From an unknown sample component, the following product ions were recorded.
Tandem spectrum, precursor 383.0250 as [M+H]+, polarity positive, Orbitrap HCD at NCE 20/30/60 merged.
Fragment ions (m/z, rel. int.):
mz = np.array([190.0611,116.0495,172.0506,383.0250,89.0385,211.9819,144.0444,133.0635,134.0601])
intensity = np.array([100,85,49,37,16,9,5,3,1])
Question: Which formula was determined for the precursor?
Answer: C16H12BrN6O+
Question: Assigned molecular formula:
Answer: C16H11BrN6O
Question: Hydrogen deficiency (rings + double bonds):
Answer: 14
Question: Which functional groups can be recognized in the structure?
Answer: amide, benzene ring, pyridine, pyrazole, aryl bromide
Question: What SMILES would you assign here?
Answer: c1(C(=O)Nc2n[nH]c3cc(Br)ccc23)cc(-c2cccnc2)n[nH]1
